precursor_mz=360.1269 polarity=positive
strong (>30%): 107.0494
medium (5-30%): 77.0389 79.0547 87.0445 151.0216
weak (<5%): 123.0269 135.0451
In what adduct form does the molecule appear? [M+H]+
Candidate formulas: C19H19ClFN3O (-1.2 ppm), C19H21NO4S (+1.4 ppm), C11H17F4N5O4 (-5.7 ppm); 84 CHNOPSFCl formulas within 10 ppm
Composition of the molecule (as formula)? C19H21NO4S
Substructure-indicative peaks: 107.0494 = hydroxybenzyl; 77.0389 = phenyl
Molecular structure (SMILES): O=C(O)CCCOc1ccc(CNC(=O)c2cc3c(s2)CCC3)cc1
MS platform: Bruker timsTOF Pro 2
CE: 60 eV
Collision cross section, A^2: 187.8
